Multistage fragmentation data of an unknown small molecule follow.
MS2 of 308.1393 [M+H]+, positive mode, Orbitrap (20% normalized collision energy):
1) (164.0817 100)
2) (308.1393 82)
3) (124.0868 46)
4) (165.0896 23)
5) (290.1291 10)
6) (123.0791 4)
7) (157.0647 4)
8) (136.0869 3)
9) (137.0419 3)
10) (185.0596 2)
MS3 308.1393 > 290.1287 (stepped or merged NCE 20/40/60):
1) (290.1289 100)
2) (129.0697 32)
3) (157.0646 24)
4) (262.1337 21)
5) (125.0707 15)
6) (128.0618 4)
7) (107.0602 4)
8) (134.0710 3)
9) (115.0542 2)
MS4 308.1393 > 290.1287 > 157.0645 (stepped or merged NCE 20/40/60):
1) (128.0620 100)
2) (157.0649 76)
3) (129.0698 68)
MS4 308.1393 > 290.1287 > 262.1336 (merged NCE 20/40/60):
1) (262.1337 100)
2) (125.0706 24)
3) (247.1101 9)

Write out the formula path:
C18H18N3O2+ -(H2O)-> C18H16N3O+ -(C7H7N3)-> C11H9O+
C18H18N3O2+ -(H2O)-> C18H16N3O+ -(CO)-> C17H16N3+
1. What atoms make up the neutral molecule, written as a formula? C18H17N3O2
2. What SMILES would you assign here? n1c(C)cc(C)nc1NC(=O)COc1ccc2ccccc2c1
